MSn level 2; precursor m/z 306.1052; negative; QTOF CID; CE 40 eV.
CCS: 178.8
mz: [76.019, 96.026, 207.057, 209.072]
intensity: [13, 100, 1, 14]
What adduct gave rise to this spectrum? [M-H]-. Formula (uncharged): C18H14FN3O. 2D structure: O=C(Nc1ccc(Cc2ccncc2)cc1)c1ccncc1F.
